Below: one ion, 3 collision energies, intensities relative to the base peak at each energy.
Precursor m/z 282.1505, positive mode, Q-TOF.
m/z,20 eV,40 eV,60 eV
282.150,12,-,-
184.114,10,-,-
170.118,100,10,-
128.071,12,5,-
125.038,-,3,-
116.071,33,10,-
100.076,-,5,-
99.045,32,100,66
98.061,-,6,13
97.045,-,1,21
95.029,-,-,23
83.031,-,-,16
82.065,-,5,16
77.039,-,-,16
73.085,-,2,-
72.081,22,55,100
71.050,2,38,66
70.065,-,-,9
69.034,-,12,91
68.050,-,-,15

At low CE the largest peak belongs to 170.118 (C9H16NO2+); by high CE, 72.081 (C4H10N+) is largest.
Adduct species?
[M+H]+
Anyone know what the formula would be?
C15H20FNO3
Annotated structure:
CCC(CNC(=O)C1CCOC1)Oc1ccccc1F
Name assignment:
N-[2-(2-fluorophenoxy)butyl]oxolane-3-carboxamide
